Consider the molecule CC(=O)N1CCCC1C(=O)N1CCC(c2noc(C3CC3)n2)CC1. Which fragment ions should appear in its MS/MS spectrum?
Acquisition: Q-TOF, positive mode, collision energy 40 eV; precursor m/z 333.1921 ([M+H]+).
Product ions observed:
- major: 70.066 / 112.076
- moderate: 126.104 / 140.071 / 194.129
